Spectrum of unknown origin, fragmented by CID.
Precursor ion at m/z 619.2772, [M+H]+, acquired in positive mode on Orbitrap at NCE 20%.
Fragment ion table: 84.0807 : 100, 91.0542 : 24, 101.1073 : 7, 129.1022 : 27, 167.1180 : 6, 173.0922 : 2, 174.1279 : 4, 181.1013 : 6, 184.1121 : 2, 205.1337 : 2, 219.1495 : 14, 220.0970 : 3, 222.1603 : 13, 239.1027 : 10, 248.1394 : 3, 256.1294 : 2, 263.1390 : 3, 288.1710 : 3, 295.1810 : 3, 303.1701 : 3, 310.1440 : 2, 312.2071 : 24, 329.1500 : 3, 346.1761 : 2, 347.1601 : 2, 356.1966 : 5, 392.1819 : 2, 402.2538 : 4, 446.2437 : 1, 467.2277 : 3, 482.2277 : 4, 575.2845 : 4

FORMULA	C33H38N4O8
GROUPS	carboxylic acid, amide, carbamate, benzene ring
SMILES	C(CCCNC(=O)CCC(NC(=O)OCc1ccccc1)C(=O)O)C(NC(=O)OCc1ccccc1)C(=O)Nc1ccccc1
